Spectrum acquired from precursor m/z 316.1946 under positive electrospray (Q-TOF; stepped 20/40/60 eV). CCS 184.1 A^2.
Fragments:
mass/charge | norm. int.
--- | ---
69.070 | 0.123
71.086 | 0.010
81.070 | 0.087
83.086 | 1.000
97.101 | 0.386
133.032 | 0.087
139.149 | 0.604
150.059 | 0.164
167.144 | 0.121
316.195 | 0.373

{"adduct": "[M+H]+", "neutral_mass": "315.1868", "precursor_ion": "C16H30NO3S+", "fragments": "150.059 C5H12NO2S+, 139.149 C10H19+, 97.101 C7H13+, 83.086 C6H11+, 69.070 C5H9+", "formula": "C16H29NO3S", "rdbe": "3", "groups": "amide, sulfone", "name": "4-butyl-N-[(1,1-dioxo-1lambda6-thiolan-3-yl)methyl]cyclohexane-1-carboxamide", "smiles": "CCCCC1CCC(C(=O)NCC2CCS(=O)(=O)C2)CC1"}
